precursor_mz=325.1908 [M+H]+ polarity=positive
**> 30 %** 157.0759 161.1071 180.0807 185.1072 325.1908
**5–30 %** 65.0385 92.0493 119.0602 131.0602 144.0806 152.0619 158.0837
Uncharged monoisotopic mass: 324.1838
Formulas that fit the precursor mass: C10H22F2N8O2 (+0.4 ppm), C20H24N2O2 (-0.8 ppm), C11H26FN6O2P (-1.1 ppm), C15H24F4N2O (+3.2 ppm), C17H25FN2O3 (-4.3 ppm); 13 CHNOPSFCl formulas within 5 ppm
MolecularFormula: C20H24N2O2
What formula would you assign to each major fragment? 185.1072 C12H13N2+; 161.1071 C10H13N2+; 157.0759 C10H9N2+
Canonical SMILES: Cc1cccc(OCC(=O)Nc2ccccc2N2CCCC2)c1C
Record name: 2-(2,3-dimethylphenoxy)-N-(2-pyrrolidin-1-ylphenyl)acetamide
Instrument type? Orbitrap ID-X, MSn scans merged into one pseudo-MS2
CE: NCE 20/40/45/60 merged
